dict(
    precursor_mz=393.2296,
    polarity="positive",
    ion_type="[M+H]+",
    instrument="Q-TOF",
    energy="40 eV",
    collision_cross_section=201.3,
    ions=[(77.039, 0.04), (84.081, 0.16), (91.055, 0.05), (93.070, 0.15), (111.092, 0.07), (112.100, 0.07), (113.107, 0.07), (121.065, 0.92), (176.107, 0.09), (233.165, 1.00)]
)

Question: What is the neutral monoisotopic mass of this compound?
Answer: 392.2212
Question: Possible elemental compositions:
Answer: C23H28N4O2 (+2.8 ppm), C20H34F2O3S (+6.8 ppm), C23H33FO2S (+9.7 ppm); 54 CHNOPSFCl formulas within 10 ppm
Question: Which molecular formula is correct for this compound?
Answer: C23H28N4O2
Question: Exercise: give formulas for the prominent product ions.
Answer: 233.165 C14H21N2O+; 176.107 C11H14NO+; 121.065 C8H9O+; 113.107 C6H13N2+; 112.100 C6H12N2+; 111.092 C6H11N2+; 93.070 C7H9+; 84.081 C5H10N+
Question: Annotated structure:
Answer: Cc1ccc(-c2noc(C(C)N3CCN(Cc4ccc(CO)cc4)CC3)n2)cc1
